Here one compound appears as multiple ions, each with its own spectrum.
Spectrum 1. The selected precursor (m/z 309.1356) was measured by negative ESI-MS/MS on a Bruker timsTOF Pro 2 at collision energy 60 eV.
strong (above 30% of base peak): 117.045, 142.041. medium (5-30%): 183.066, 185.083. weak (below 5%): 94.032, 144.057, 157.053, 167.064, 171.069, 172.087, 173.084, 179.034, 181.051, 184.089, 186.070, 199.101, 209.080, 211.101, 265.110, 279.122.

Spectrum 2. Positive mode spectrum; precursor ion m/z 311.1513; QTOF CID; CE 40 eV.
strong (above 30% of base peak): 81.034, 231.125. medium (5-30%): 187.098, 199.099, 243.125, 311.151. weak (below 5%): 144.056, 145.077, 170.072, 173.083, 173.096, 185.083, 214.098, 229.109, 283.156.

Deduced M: 310.1429 from 309.1356 as [M-H]-; 310.1440 from 311.1513 as [M+H]+.
Q: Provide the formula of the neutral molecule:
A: C17H18N4O2
Q: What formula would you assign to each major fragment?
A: from the [M+H]+ precursor, 243.125 C13H15N4O+; 231.125 C12H15N4O+; 199.099 C11H11N4+; 187.098 C10H11N4+; 81.034 C5H5O+
Q: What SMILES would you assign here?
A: c1coc(CNc2nc(N3CCOCC3)nc3ccccc23)c1
